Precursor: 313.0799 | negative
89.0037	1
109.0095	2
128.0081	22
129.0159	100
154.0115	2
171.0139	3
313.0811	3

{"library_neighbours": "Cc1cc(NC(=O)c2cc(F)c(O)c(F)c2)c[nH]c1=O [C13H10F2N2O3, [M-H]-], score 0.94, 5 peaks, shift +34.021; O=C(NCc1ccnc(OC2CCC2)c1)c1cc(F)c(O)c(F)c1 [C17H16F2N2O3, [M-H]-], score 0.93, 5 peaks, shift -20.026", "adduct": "[M-H]-", "formula": "C17H12F2N2O2", "fragments": "171.0139 C7H3F2NO2-, 129.0159 C6H3F2O-, 128.0081 C6H2F2O-", "smiles": "O=C(NCc1ccnc2ccccc12)c1cc(F)c(O)c(F)c1", "instrument": "Bruker timsTOF Pro 2", "collision_energy": "40 eV", "ccs": "177.0"}
